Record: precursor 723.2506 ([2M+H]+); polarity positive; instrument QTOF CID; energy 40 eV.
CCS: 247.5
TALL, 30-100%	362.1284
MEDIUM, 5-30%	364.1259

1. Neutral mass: 361.1209
2. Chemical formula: C16H19N5O3S
3. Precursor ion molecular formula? C32H39N10O6S2+
4. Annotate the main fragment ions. 362.1284 C16H20N5O3S+
